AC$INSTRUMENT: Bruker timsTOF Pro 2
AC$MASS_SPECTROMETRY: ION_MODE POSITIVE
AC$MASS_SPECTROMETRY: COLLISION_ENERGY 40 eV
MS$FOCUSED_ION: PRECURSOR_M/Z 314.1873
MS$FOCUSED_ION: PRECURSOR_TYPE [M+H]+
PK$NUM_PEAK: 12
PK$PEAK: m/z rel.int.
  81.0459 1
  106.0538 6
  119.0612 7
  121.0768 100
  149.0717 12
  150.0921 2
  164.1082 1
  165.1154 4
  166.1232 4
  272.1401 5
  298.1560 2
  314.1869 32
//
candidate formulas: C8H24FN9OS (-2.7 ppm), C17H28ClNO2 (-2.7 ppm), C18H23N3O2 (+3.2 ppm); 26 CHNOPSFCl formulas within 10 ppm
formula: C18H23N3O2
fragments: 272.1401 C15H18N3O2+, 149.0717 C8H9N2O+, 121.0768 C7H9N2+, 119.0612 C7H7N2+, 106.0538 C6H6N2+
smiles: Cc1cc(O)c(C(C)C)cc1NC(=O)C1CCn2ccnc2C1
